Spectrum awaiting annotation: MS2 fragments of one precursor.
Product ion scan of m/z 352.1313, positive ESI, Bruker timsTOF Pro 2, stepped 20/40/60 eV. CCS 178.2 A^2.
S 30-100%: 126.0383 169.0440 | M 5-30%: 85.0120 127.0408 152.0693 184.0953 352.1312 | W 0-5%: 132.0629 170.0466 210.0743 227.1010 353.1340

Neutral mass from [M+H]+: 352.1313 - 1.0073 = 351.1240 Da.
Mass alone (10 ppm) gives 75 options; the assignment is C14H20F3N3O2S, error +3.4 ppm, RDBE 5.
Main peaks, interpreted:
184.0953 C7H13F3NO+, loss of C7H8N2OS
152.0693 C6H9F3N+, loss of C8H12N2O2S
132.0629 C6H8F2N+, loss of C8H13FN2O2S
The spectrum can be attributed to 4-methoxy-N-[1-(2-methyl-1,3-thiazol-4-yl)ethyl]-4-(trifluoromethyl)piperidine-1-carboxamide, C14H20F3N3O2S, COC1(C(F)(F)F)CCN(C(=O)NC(C)c2csc(C)n2)CC1.
